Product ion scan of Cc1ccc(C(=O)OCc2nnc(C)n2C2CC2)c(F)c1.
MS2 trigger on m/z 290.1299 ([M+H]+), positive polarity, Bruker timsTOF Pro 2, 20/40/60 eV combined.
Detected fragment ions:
weak	68.0499
medium	137.0401 [C8H6FO+] 290.1303 [C15H17FN3O2+] 109.0451 [C7H6F+] 83.0295
strong	136.0875
Ion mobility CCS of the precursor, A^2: 166.1
